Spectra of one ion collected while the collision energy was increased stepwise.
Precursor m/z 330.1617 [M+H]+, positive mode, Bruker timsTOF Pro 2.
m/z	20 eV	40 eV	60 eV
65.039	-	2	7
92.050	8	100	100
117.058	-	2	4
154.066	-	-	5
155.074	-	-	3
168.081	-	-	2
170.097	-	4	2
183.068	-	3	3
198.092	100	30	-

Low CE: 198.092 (C13H12NO+) most intense. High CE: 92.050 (C6H6N+) most intense.
Give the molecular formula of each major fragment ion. 198.092 C13H12NO+; 92.050 C6H6N+. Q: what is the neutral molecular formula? C18H20FN3O2. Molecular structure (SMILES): NC(=O)C1CC(F)CN1Cc1ccc(OCc2ccccn2)cc1. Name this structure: (2S,4R)-4-fluoro-1-({4-[(pyridin-2-yl)methoxy]phenyl}methyl)pyrrolidine-2-carboxamide.
